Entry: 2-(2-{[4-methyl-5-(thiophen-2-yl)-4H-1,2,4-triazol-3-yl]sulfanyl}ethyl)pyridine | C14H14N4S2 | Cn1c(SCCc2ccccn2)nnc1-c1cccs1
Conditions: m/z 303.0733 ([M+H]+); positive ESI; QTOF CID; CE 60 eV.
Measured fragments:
#m/z|relative abundance
198.0153|29
139.0330|21
124.0220|24
106.0654|1000
78.0339|333
77.0387|38
Collision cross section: 167.8
